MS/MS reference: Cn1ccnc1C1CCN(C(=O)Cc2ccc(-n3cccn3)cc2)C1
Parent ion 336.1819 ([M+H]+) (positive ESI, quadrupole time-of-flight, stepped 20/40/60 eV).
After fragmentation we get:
(83.0609,8)
(95.0608,11)
(103.0547,3)
(109.0764,4)
(121.0764,4)
(123.0921,30)
(127.0548,3)
(128.0618,6)
(130.0655,8)
(135.0922,2)
(152.1185,33)
(157.0764,38)
(185.0716,2)
(236.1186,2)
(318.1717,8)
(336.1834,100)
Ion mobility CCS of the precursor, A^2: 174.8
